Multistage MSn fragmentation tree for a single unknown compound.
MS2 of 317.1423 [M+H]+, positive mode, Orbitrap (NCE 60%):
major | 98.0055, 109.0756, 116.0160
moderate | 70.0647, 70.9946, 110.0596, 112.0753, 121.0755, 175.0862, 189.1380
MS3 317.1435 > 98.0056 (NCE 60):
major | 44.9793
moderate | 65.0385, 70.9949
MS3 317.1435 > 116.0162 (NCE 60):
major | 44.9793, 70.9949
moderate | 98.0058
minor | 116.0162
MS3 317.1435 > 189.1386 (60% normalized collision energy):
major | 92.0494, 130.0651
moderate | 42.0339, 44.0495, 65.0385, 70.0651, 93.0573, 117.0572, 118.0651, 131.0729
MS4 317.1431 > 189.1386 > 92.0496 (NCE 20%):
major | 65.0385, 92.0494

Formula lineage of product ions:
C16H21N4OS+ -(C12H17N3O)-> C4H4NS+
C16H21N4OS+ -(C4H4N2OS)-> C12H17N2+ -(C6H11N)-> C6H6N+
Q: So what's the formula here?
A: C16H20N4OS
Q: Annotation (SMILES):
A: Cc1cccc(NC(=O)C2CCCN(Cc3cscn3)C2)n1
